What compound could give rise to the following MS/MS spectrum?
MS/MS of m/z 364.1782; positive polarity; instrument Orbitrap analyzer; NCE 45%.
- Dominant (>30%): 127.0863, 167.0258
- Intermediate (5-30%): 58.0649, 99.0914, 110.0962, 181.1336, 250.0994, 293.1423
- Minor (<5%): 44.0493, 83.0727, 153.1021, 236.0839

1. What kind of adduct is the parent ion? [M+H]+
2. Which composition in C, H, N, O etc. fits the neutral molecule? C19H26ClN3O2
3. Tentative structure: Cc1cc(Cl)c(C(=O)NC2CCN(C3CCN(C)C3=O)CC2)cc1C
